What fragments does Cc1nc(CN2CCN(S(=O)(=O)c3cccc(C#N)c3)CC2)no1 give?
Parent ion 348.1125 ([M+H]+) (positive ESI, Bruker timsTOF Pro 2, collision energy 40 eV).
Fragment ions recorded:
strong (>30%): 97.077 [C5H9N2+] 264.081 [C12H14N3O2S+]
medium (5-30%): 70.067 [C4H8N+] 98.084 [C5H10N2+]
weak (<5%): 68.050 [C4H6N+] 69.057 [C4H7N+] 82.054 [C4H6N2+] 82.065 [C5H8N+] 83.060 [C4H7N2+] 144.083 153.033
CCS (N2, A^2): 184.8
